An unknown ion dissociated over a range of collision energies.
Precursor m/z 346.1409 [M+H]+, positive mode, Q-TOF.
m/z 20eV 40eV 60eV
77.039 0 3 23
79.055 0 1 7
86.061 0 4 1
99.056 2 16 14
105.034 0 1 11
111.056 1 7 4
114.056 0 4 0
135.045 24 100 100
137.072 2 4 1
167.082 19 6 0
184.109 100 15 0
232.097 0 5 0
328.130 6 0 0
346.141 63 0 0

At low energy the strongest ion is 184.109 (C8H14N3O2+), but at high energy 135.045 (C8H7O2+) outgrows it.
Question: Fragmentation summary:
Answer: 184.109 C8H14N3O2+; 167.082 C8H11N2O2+; 135.045 C8H7O2+; 105.034 C7H5O+; 99.056 C4H7N2O+; 77.039 C6H5+
Question: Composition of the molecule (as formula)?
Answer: C17H19N3O5
Question: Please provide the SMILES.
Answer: Cn1cc(OC2COCC2NC(=O)Cc2ccc3c(c2)OCO3)cn1
